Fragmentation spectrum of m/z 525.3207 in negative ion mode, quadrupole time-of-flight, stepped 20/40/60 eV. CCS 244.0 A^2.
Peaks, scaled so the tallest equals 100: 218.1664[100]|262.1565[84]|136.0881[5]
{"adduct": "[2M-H]-", "formula": "C14H21N3O2", "precursor_ion": "C28H41N6O4-", "fragments": "262.1565 C14H20N3O2-; 218.1664 C13H20N3-; 136.0881 C7H10N3-", "rdbe": "6", "smiles": "C1(CC(=O)O)CCCCN1c1ccnc(C(C)C)n1"}
